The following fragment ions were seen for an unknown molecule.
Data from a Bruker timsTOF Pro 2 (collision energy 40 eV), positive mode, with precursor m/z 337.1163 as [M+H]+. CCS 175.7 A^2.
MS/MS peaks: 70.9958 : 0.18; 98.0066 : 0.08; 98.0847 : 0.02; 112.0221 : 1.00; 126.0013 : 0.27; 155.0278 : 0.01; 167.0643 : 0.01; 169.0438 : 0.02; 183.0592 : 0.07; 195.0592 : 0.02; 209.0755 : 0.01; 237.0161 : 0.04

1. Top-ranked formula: C15H20N4OS2
2. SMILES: Cc1nc(CN2CCCN(C(=O)c3cnc(C)s3)CC2)cs1
3. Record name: 1-[(2-methyl-1,3-thiazol-4-yl)methyl]-4-(2-methyl-1,3-thiazole-5-carbonyl)-1,4-diazepane
